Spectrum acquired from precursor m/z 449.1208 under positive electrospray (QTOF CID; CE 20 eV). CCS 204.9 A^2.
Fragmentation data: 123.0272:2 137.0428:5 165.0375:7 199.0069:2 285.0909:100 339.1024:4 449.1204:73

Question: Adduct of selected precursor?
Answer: [M+H]+
Question: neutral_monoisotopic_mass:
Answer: 448.1127
Question: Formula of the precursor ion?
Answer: C21H25N2O5S2+
Question: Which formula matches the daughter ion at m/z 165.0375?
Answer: C9H9OS+
Question: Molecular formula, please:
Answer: C21H24N2O5S2
Question: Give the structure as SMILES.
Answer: O=C(CCSc1ccccc1)N1CCN(S(=O)(=O)c2ccc3c(c2)OCCO3)CC1
